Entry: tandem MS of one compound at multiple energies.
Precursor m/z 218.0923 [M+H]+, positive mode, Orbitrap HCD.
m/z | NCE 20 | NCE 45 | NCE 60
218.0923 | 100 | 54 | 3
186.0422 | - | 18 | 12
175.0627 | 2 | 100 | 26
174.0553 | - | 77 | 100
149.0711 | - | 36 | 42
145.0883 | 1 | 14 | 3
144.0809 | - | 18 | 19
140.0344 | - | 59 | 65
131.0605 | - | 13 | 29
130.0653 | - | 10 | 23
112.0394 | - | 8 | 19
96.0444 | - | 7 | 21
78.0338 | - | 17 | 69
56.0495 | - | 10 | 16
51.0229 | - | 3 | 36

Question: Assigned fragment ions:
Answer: 186.0422 C10H6N2O2+, 96.0444 C5H6NO+, 78.0338 C5H4N+
Question: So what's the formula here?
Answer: C11H11N3O2
Question: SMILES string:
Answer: Cc1cc(C)n(-c2ccc(C(=O)O)cn2)n1
